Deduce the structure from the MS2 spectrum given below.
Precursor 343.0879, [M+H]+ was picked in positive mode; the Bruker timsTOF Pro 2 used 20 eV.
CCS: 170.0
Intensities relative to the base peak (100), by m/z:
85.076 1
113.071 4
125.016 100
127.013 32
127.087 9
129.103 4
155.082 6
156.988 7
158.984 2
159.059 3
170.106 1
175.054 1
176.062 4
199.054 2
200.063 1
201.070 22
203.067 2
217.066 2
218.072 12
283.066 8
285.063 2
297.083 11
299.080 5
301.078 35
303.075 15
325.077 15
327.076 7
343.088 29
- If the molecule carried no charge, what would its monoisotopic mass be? 342.0805
- Which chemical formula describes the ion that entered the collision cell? C15H20ClN2O3S+
- Annotate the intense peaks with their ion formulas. 325.077 C15H18ClN2O2S+, 301.078 C13H18ClN2O2S+, 297.083 C14H18ClN2OS+, 283.066 C13H16ClN2OS+, 156.988 C7H6ClS+, 155.082 C7H11N2O2+, 127.087 C6H11N2O+, 125.016 C7H6Cl+
- Assignment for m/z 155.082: C7H11N2O2+
- Which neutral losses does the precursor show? H2O (water) to 325.077; C2H2O (ketene) to 301.078
- Do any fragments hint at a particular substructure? 125.016 = chlorobenzyl
- Elemental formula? C15H19ClN2O3S
- Degrees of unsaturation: 7
- Which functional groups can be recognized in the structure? amide, benzene ring, piperazine, aryl chloride
- Structure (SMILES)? c1cccc(Cl)c1CS(=O)CC(=O)N1CCN(C(C)=O)CC1
